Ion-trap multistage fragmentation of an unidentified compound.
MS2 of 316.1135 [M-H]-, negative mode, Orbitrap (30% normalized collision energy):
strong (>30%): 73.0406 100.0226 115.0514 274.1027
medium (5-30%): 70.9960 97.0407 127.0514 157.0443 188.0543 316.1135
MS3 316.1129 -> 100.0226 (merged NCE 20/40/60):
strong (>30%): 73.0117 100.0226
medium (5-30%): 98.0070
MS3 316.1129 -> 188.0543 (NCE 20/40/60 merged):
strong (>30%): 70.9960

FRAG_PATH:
C16H18N3O2S- -(C12H12N2O2)-> C4H6NS-
C16H18N3O2S- -(C5H8N2O2)-> C11H10NS-
- Formula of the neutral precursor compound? C16H19N3O2S
- Please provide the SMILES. CC(=O)NCC(=O)NCc1sc(-c2ccccc2C)nc1C
